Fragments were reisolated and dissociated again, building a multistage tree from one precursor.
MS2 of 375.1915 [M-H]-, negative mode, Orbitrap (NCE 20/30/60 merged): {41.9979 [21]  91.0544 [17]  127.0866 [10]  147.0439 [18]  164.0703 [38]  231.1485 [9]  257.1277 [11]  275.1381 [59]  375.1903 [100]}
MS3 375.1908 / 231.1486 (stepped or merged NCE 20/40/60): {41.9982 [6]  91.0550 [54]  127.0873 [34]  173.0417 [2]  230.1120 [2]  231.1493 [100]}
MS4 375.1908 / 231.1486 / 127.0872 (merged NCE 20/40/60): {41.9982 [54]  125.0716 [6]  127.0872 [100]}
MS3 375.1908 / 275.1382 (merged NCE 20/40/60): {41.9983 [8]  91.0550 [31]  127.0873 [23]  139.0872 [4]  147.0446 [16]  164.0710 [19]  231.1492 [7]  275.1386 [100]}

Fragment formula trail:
C20H27N2O5-, minus C6H8O4 gives C14H19N2O-, minus C8H8 gives C6H11N2O-
C20H27N2O5-, minus C5H8O2 gives C15H19N2O3-
Formula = C20H28N2O5
Smiles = CC(C)(C)OC(=O)N1CCC(C(=O)NC(Cc2ccccc2)C(=O)O)CC1
